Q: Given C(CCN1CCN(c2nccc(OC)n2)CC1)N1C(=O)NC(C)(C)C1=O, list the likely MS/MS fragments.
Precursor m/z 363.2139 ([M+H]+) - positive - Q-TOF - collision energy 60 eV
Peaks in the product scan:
above 30% of base peak: 169.098 [C8H13N2O2+], 152.083 [C7H10N3O+], 141.103 [C7H13N2O+], 113.071 [C5H9N2O+], 109.040 [C5H5N2O+], 95.061 [C5H7N2+], 84.044 [C4H6NO+]
5-30%: 178.098 [C9H12N3O+], 141.067 [C6H9N2O2+], 137.059 [C8H9O2+], 124.088 [C6H10N3+], 111.055 [C5H7N2O+], 98.097 [C6H12N+], 96.045 [C5H6NO+], 93.044 [C5H5N2+], 83.060 [C4H7N2+], 78.034 [C5H4N+], 70.065 [C4H8N+]
